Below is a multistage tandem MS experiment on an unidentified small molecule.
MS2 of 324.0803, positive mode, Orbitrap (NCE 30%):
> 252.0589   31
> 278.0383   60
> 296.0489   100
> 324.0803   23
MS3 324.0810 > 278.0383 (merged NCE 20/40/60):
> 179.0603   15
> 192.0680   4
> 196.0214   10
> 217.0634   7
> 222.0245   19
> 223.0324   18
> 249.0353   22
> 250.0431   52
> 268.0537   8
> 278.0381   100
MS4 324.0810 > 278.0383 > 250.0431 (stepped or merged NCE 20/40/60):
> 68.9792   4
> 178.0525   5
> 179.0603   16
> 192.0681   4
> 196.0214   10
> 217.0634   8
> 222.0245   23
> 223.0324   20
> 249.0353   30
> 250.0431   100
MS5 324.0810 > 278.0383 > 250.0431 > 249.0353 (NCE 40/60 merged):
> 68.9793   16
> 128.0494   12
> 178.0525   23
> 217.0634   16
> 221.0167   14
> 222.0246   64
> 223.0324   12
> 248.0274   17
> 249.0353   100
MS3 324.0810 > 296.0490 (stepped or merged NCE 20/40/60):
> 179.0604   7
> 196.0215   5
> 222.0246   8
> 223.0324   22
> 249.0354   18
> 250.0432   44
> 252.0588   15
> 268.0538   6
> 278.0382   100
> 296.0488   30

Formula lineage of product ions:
C17H14N3O2S+ -(C2H6O)-> C15H8N3OS+ -(CO)-> C14H8N3S+ -(H)-> C14H7N3S+
C17H14N3O2S+ -(C2H4)-> C15H10N3O2S+
Question: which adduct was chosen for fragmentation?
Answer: [M+H]+
Question: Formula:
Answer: C17H13N3O2S
Question: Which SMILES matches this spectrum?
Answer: CCOC(=O)c1sc2nccc3c2c1N=CN3c1ccccc1
